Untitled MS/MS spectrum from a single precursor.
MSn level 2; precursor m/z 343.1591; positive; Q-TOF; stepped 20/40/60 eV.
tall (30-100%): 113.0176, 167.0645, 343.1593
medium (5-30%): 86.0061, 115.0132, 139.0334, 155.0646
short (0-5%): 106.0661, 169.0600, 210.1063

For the [M+H]+ case the neutral comes to 343.1591 - 1.0073 = 342.1518 Da.
formula_candidates=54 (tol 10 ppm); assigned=C18H22N4OS; error=+1.1 ppm; rdbe=10
My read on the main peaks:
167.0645 C8H11N2S+, loss of C10H12N2O
155.0646 C7H11N2S+, loss of C11H12N2O
139.0334 C6H7N2S+, loss of C12H16N2O
113.0176 C4H5N2S+, loss of C14H18N2O
106.0661 C7H8N+, loss of C11H15N3OS
86.0061 C3H4NS+, loss of C15H19N3O
Final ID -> O=C1C(NC2CCN(c3nccs3)CC2)CCN1c1ccccc1 | C18H22N4OS
